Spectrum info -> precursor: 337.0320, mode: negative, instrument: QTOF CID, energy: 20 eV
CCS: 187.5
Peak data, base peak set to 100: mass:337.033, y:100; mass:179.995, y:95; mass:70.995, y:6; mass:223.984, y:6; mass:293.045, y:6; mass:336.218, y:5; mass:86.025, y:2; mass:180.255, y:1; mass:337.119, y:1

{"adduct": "[M-H]-", "formula": "C14H14N2O4S2", "smiles": "Cc1nc(-c2cccs2)sc1C(=O)N1CCOC(C(=O)O)C1", "name": "4-[4-methyl-2-(thiophen-2-yl)-1,3-thiazole-5-carbonyl]morpholine-2-carboxylic acid"}
